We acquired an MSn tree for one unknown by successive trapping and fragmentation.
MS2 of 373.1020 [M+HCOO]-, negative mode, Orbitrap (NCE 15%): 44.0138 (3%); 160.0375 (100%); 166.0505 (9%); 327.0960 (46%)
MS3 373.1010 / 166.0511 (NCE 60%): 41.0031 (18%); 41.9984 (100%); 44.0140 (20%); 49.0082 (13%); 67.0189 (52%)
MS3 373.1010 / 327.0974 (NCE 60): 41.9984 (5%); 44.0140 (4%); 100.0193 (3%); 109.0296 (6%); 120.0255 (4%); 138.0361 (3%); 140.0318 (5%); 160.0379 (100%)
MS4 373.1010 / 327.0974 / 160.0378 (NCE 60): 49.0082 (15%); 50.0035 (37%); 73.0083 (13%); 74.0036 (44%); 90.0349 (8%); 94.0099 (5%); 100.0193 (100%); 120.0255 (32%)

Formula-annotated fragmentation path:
C16H16F3N2O5-, minus C8H8F3NO2 gives C8H8NO3-
C16H16F3N2O5-, minus CH2O2 gives C15H14F3N2O3-, minus C8H9NO3 gives C7H5F3N-
Predicted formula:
C15H15F3N2O3
In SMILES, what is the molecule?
O=C(NCCC(O)c1ccco1)Nc1ccc(C(F)(F)F)cc1
